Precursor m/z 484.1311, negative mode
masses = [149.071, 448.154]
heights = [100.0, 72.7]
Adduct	[M+Cl]-
Neutral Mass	449.1619
Formula	C24H24ClN5O2
Fragments	448.154 C24H23ClN5O2-
Smiles	CC(=O)Nc1ccc(NC(=O)C2CCCN(c3ccc(-c4ccc(Cl)cc4)nn3)C2)cc1
Instrument	Orbitrap ID-X
Collision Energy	merged NCE 20/30/60
